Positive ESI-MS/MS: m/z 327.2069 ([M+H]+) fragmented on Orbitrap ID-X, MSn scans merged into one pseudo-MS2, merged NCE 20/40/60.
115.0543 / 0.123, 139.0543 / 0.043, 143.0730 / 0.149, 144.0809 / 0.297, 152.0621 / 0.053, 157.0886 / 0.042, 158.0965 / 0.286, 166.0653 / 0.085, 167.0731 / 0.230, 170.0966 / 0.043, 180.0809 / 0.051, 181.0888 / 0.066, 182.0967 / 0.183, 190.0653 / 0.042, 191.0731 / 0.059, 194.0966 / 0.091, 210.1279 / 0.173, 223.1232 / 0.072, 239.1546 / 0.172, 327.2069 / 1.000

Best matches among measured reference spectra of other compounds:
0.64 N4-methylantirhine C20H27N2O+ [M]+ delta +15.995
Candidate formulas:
C12H28ClFN6O (-0.3 ppm), C20H26N2O2 (+0.6 ppm), C12H30N4O4S (+2.6 ppm), C17H27FN2O3 (-2.9 ppm), C15H27ClN6 (+3.2 ppm); 13 CHNOPSFCl formulas within 5 ppm
So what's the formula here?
C20H26N2O2
Assigned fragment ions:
167.0731 C12H9N+; 158.0965 C11H12N+; 144.0809 C10H10N+
Seeing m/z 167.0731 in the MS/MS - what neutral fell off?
C8H18NO2
What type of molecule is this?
Ajmaline-sarpagine alkaloids
Identify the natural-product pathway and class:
Alkaloids; Tryptophan alkaloids; Corynanthe type
functional_groups:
alcohol, tertiary amine, aniline nitrogen, benzene ring, piperidine
Proposed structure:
c1cccc2c1C13CC4C(C5CC(C1N2C)N4C(O)C5CC)C3O
Identify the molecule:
Aritmina
Reported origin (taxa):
Rauvolfia serpentina, Rauvolfia volkensii, Rauvolfia verticillata and others
